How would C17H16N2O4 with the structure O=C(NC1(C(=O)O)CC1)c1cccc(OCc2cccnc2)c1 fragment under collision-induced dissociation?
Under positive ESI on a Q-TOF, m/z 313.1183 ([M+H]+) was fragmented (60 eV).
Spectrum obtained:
92.0501 ... 100 = C6H6N+
117.0578 ... 6
127.0550 ... 4
128.0627 ... 12
129.0698 ... 6
130.0659 ... 4 = C9H8N+
141.0581 ... 4 = C10H7N+
154.0666 ... 23 = C11H8N+
156.0816 ... 14 = C11H10N+
166.0661 ... 3 = C12H8N+
167.0733 ... 5 = C12H9N+
183.0685 ... 4 = C12H9NO+
CCS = 165.3
